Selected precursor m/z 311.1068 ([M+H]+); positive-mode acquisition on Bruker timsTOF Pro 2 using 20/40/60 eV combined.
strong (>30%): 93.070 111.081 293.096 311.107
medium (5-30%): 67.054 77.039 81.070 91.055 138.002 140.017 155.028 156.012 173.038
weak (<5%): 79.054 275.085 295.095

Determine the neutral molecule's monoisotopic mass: 310.0987
Deduce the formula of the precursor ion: C14H19N2O4S+
Give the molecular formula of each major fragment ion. 293.096 C14H17N2O3S+; 111.081 C7H11O+; 93.070 C7H9+
Best-fit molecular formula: C14H18N2O4S
Top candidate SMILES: Cc1sc(CNC(=O)C2OCC3CCCC32)nc1C(=O)O
